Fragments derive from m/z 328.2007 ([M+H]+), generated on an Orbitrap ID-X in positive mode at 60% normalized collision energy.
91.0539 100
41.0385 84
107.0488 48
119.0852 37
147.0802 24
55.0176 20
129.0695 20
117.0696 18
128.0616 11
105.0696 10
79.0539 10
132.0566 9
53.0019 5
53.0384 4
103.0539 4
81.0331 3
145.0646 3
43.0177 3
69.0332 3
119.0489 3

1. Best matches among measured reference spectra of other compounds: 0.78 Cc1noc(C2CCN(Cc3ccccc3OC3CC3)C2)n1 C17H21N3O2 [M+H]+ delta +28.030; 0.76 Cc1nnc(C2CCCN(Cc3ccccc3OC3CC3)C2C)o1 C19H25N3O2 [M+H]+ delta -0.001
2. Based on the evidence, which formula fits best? C19H25N3O2
3. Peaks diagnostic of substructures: 107.0488 = hydroxybenzyl, 91.0539 = benzyl/tropylium
4. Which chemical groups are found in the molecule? alcohol; secondary amine; benzene ring; pyrazole
5. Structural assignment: OC1CC(Cn2cccn2)CC1NCc1ccc(OC2CC2)cc1
